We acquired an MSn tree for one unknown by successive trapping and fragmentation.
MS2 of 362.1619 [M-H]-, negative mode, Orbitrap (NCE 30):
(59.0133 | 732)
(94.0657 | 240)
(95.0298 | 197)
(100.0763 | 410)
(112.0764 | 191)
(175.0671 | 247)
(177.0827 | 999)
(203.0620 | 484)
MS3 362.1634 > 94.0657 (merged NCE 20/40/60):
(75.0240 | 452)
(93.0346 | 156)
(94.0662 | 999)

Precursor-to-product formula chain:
C17H21FN5O3- -(C11H13FN4O3)-> C6H8N-
formula	C17H22FN5O3
smiles	Cc1c(NC(=O)N2CC(C)OC(CO)C2)nnn1Cc1cccc(F)c1
